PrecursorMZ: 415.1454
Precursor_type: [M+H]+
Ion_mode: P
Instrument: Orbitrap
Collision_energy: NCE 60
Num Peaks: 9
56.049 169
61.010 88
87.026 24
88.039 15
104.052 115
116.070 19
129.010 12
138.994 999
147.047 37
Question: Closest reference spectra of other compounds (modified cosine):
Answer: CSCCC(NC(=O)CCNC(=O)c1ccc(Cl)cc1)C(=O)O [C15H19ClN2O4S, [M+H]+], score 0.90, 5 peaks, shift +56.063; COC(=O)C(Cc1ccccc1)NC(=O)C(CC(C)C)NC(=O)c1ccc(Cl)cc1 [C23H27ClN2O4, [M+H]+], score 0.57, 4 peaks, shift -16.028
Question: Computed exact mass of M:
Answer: 414.1380
Question: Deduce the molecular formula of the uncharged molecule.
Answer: C19H27ClN2O4S
Question: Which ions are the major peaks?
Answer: 147.047 C6H11O2S+, 138.994 C7H4ClO+, 104.052 C4H10NS+, 61.010 C2H5S+, 56.049 C3H6N+
